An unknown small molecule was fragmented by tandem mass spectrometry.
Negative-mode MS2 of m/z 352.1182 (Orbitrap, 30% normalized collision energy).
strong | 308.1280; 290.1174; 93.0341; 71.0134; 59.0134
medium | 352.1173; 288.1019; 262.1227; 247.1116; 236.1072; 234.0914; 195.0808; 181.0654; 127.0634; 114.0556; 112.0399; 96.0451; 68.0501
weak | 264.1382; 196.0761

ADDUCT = [M-H]-
NEUTRAL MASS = 353.1263
FRAGMENTS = 308.1280 C19H18NO3-; 93.0341 C6H5O-; 59.0134 C2H3O2-
FORMULA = C20H19NO5
RDBE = 12
GROUPS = carboxylic acid, primary amine, benzene ring
SMILES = NC(CC1c2ccccc2Oc2ccccc21)(C(=O)O)C1CC1C(=O)O
